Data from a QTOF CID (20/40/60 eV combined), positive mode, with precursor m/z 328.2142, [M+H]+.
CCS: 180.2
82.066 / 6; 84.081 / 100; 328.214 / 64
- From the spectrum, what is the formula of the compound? C18H25N5O
- What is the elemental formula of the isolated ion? C18H26N5O+
- Exercise: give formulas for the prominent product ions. 84.081 C5H10N+; 82.066 C5H8N+
- SMILES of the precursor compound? Cc1cc(C)c(C#N)c(N2CCN(C(=O)C3CCCN3C)CC2)n1
- Name: 4,6-dimethyl-2-[4-(1-methylpyrrolidine-2-carbonyl)piperazin-1-yl]pyridine-3-carbonitrile
